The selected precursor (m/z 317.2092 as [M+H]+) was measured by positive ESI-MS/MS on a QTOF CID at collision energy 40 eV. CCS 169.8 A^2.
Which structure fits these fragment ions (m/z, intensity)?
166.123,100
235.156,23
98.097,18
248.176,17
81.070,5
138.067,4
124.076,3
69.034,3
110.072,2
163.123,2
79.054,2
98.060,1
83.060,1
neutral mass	316.2012
formula	C16H24N6O
smiles	C1CCCN(C(=O)CCCn2cncn2)C1Cn1cc(C)cn1
